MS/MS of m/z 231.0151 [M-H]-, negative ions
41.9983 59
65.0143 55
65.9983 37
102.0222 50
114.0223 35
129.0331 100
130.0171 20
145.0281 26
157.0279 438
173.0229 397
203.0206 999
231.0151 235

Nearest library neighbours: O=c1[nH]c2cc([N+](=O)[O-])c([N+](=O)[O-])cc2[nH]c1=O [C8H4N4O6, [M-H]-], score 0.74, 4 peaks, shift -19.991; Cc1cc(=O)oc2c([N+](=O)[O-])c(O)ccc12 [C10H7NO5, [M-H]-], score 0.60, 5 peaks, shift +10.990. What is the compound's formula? C9H4N4O4. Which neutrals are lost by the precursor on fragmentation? CO (carbon monoxide) to 203.0206. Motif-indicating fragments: 41.9983 = cyanate. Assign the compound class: Organoheterocyclic compounds > Diazanaphthalenes > Benzodiazines. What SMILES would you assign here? N#Cc1cc2[nH]c(=O)c(=O)[nH]c2cc1[N+](=O)[O-]. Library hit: CNQX. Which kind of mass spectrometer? Orbitrap ID-X, MSn scans merged into one pseudo-MS2. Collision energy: NCE 20/30/40/60 merged.
